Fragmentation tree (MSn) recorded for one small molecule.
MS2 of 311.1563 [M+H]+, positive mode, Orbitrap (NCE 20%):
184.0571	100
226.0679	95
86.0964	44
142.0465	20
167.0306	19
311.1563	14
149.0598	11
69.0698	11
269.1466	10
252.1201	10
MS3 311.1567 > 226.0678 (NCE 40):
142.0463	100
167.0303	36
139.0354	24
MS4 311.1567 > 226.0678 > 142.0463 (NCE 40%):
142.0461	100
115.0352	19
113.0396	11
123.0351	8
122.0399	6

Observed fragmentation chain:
C16H21F2N2O2+ -(C5H11N)-> C11H10F2NO2+ -(C4H4O2)-> C7H6F2N+
- Which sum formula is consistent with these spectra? C16H20F2N2O2
- Putative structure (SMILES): CC(=O)NC(CC(=O)NC1CCCC1)c1c(F)cccc1F
